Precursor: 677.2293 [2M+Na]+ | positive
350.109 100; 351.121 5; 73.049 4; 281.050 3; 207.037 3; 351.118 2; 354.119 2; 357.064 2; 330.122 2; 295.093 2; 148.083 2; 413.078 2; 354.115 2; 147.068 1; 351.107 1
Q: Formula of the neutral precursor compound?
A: C15H16F3N3O2
Q: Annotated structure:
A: Cc1ccoc1C(=O)N1CCCC(c2cc(C(F)(F)F)[nH]n2)C1
Q: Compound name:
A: 1-(3-methylfuran-2-carbonyl)-3-[5-(trifluoromethyl)-1H-pyrazol-3-yl]piperidine
Q: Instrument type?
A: Bruker timsTOF Pro 2
Q: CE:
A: 60 eV
Q: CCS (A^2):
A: 237.3
